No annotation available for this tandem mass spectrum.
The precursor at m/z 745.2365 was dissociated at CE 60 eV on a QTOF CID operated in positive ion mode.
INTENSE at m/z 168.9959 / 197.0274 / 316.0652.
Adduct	[2M+H]+
Formula	C19H20N2O4S
Smiles	CCS(=O)(=O)c1ccccc1C(=O)Nc1cccc(C(=O)NC2CC2)c1
